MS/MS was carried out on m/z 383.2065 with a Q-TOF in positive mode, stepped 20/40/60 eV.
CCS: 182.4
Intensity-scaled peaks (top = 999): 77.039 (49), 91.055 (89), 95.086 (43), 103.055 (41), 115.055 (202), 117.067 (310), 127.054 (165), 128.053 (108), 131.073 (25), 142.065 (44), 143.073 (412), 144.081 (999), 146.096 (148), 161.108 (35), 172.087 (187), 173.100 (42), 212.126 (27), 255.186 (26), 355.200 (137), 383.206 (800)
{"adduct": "[M+H]+", "formula": "C19H25F3N4O", "precursor_ion": "C19H26F3N4O+", "fragments": "172.087 C10H10N3+; 144.081 C10H10N+; 115.055 C9H7+", "groups": "secondary amine, benzene ring, trifluoromethyl", "smiles": "CC(NCC1CCCCC1OCC(F)(F)F)c1ccccc1-n1ccnn1", "name": "{1-[2-(1H-1,2,3-triazol-1-yl)phenyl]ethyl}({[2-(2,2,2-trifluoroethoxy)cyclohexyl]methyl})amine"}
